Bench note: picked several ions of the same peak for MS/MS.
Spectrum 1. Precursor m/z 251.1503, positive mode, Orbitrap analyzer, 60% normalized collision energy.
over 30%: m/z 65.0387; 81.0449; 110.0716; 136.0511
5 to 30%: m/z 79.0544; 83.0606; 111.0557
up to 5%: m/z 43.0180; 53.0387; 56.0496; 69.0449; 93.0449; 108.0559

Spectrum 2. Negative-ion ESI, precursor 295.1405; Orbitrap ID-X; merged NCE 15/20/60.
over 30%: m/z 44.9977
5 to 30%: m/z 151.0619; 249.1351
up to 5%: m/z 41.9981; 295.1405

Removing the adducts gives 250.1430 from 251.1503 as [M+H]+; 250.1423 from 295.1405 as [M+HCOO]-.
Formula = C12H18N4O2
Fragments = from the [M+HCOO]- precursor, 249.1351 C12H17N4O2-; 151.0619 C6H7N4O-
Smiles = O=C(NCCC1(O)CCC1)NCc1cccnn1
Name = 3-[2-(1-hydroxycyclobutyl)ethyl]-1-[(pyridazin-3-yl)methyl]urea
